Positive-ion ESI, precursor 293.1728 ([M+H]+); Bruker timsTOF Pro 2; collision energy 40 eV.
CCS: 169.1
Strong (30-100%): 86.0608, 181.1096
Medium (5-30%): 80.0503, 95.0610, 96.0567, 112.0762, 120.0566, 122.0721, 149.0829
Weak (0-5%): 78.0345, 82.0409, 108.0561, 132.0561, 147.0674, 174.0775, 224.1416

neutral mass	292.1648
precursor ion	C13H21N6O2+
fragments	181.1096 C8H13N4O+; 120.0566 C6H6N3+; 86.0608 C4H8NO+
formula	C13H20N6O2
rdbe	7
groups	methoxy, tertiary amine, pyrrolidine
smiles	COC1CC(c2ncn[nH]2)N(Cc2noc(C(C)C)n2)C1
